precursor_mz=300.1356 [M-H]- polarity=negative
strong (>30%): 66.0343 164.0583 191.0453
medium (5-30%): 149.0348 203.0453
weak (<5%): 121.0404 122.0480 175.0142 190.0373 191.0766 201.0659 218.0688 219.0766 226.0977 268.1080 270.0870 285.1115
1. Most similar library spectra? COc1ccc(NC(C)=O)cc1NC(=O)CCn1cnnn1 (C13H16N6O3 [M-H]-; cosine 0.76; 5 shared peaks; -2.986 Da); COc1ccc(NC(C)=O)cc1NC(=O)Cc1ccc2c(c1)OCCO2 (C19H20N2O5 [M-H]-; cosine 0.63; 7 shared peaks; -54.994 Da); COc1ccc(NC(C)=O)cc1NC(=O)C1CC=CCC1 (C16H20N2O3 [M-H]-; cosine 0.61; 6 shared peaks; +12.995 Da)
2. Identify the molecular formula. C16H19N3O3
3. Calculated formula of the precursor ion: C16H18N3O3-
4. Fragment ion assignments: 191.0453 C9H7N2O3-, 164.0583 C8H8N2O2-, 66.0343 C4H4N-
5. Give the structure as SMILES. COc1ccc(NC(C)=O)cc1NC(=O)CCn1cccc1
6. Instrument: Orbitrap ID-X
7. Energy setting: NCE 45
